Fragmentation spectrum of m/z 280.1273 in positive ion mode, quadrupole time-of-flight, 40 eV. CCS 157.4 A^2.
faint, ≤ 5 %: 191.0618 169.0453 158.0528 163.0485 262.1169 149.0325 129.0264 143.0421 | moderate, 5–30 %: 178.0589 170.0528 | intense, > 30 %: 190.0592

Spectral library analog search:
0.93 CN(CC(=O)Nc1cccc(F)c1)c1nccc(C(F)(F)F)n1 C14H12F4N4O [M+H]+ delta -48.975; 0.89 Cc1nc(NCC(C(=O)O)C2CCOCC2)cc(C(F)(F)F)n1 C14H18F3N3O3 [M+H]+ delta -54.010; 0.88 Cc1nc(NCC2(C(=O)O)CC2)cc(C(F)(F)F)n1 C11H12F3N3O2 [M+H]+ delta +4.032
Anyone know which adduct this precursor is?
[M+H]+
So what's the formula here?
C11H16F3N3O2
What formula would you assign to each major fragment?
262.1169 C11H15F3N3O+, 190.0592 C7H7F3N3+, 178.0589 C6H7F3N3+, 170.0528 C7H6F2N3+, 158.0528 C6H6F2N3+
Which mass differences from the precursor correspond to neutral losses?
H2O (water) to 262.1169
RDB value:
4
Resolved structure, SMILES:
CN(CC(C)(CO)CO)c1nccc(C(F)(F)F)n1
